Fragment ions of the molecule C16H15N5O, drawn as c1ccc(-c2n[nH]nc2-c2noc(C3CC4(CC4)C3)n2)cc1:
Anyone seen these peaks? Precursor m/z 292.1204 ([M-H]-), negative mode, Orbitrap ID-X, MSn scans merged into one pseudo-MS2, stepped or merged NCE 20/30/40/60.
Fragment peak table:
INTENSE (30-100%): 184.0628 [C9H6N5-] | MODERATE (5-30%): 66.0097 [C2N3-], 155.0488, 292.1216 [C16H14N5O-] | FAINT (0-5%): 95.0247 [C4H3N2O-], 149.0718 [C8H9N2O-], 183.0547 [C9H5N5-]
